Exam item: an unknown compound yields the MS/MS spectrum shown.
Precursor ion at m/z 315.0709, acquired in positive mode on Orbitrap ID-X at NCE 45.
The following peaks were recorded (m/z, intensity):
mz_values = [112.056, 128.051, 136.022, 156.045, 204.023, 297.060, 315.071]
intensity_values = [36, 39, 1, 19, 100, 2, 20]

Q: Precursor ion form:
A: [M+H]+
Q: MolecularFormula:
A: C15H11FN4OS
Q: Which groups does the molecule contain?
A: amide, pyridine, thiazole, aryl fluoride
Q: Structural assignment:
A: Cc1cc(C(=O)Nc2nc(-c3cccnc3)cs2)ncc1F
